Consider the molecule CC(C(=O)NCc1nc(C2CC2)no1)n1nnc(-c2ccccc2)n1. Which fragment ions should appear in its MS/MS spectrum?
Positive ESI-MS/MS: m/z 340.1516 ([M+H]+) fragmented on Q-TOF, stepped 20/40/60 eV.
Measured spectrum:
68.050 = 80 <C4H6N+>
77.039 = 132 <C6H5+>
95.061 = 129 <C5H7N2+>
99.055 = 65
104.050 = 1000
109.040 = 94 <C5H5N2O+>
119.061 = 72
123.056 = 242 <C6H7N2O+>
145.077 = 777
150.103 = 91 <C8H12N3+>
162.103 = 250
174.066 = 85 <C9H8N3O+>
174.103 = 447
178.098 = 85 <C9H12N3O+>
190.098 = 155
202.098 = 183
226.098 = 129
284.151 = 517
312.146 = 390
340.151 = 62 <C16H18N7O2+>
CCS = 181.8
